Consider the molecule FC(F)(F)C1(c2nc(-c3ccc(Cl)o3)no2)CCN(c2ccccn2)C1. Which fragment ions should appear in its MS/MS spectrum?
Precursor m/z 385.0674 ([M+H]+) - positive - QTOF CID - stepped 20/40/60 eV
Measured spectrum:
strong (>30%): 107.061 [C6H7N2+] 137.021 195.073 [C10H9F2N2+] 215.079 [C10H10F3N2+] 243.074 385.068 [C16H13ClF3N4O2+]
medium (5-30%): 78.034 [C5H4N+] 89.020 [C4H3F2+] 109.026 [C4H4F3+] 119.061 [C7H7N2+] 175.067 [C10H8FN2+] 270.085
CCS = 177.3
